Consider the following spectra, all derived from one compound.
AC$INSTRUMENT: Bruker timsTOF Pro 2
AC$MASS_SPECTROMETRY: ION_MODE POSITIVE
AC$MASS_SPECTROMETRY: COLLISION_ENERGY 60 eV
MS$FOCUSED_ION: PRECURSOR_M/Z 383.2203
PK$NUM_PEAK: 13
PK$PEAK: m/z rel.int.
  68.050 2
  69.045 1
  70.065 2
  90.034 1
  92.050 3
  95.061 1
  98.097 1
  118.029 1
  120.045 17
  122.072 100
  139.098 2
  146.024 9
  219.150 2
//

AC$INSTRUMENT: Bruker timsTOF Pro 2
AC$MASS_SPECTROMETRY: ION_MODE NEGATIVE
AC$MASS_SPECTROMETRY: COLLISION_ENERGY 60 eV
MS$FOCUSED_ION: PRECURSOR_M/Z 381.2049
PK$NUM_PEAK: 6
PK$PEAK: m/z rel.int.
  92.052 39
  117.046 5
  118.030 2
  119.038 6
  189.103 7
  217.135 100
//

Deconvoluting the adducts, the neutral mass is 382.2130 from 383.2203 as [M+H]+, 382.2122 from 381.2049 as [M-H]-.
Formula: C20H26N6O2
Fragments: from the [M-H]- precursor, 217.135 C13H17N2O-; 189.103 C11H13N2O-; 119.038 C5H3N4-; 117.046 C7H5N2-; 92.052 C6H6N-
Smiles: O=C(Nc1ccc(C(=O)N2CCCCCC2)cc1)NC1CCCn2ncnc21
